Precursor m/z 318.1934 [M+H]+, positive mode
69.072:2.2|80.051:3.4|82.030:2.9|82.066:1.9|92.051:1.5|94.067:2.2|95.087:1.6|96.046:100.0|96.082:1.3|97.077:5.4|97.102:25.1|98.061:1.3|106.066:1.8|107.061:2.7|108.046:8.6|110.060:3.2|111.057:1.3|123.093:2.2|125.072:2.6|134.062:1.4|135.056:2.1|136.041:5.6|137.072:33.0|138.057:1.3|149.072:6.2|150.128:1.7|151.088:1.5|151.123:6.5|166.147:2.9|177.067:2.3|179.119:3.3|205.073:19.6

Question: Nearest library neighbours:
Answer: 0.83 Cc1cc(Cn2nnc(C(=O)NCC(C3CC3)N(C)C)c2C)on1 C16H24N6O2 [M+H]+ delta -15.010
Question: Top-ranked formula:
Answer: C16H23N5O2
Question: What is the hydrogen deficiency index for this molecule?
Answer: 8
Question: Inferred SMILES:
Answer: Cc1cc(Cn2nnc(C(=O)N3C(C)CCC3(C)C)c2C)on1
Question: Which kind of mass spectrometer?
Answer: Bruker timsTOF Pro 2
Question: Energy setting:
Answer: 40 eV
Question: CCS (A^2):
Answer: 177.3
